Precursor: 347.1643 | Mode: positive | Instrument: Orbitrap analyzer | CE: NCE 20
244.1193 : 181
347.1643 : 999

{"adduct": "[M+H]+", "formula": "C16H22N6OS", "rdbe": "9", "smiles": "Cn1ncc2c(N3CCCC(C(=O)N4CCSCC4)C3)ncnc21"}
